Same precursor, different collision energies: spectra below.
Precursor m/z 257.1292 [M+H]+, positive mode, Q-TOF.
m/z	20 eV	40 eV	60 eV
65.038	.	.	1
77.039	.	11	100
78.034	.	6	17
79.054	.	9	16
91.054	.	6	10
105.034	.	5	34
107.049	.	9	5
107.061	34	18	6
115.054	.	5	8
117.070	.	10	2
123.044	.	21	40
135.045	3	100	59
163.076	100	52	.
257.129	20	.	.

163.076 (C10H11O2+) rules the low-energy spectrum, and 77.039 (C6H5+) rules the high-energy one.
{"fragments": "163.076 C10H11O2+; 135.045 C8H7O2+; 123.044 C7H7O2+; 117.070 C9H9+; 107.061 C6H7N2+; 105.034 C7H5O+; 79.054 C6H7+; 78.034 C5H4N+", "formula": "C15H16N2O2", "smiles": "c1ccc(NCc2ccc3c(c2)OCCCO3)nc1"}
